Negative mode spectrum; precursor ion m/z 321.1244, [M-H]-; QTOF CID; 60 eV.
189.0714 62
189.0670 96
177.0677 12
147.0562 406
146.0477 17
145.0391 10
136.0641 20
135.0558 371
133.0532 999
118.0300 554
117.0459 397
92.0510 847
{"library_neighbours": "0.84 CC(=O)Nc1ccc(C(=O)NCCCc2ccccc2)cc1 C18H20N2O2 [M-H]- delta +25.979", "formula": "C19H18N2O3", "smiles": "CC(=O)Nc1ccc(C(=O)NCCc2cc3ccccc3o2)cc1"}
